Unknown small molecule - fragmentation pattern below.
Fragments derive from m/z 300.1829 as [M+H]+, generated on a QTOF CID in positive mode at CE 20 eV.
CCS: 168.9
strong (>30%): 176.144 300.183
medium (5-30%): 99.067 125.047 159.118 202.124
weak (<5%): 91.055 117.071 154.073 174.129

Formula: C16H21N5O
Smiles: Cn1ncnc1NC(=O)N1CC(C)(C)CC1c1ccccc1
Name: 4,4-dimethyl-N-(1-methyl-1H-1,2,4-triazol-5-yl)-2-phenylpyrrolidine-1-carboxamide
